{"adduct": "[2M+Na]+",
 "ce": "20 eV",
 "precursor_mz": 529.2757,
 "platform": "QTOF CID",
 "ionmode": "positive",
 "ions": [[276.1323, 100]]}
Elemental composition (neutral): C12H19N3O3.
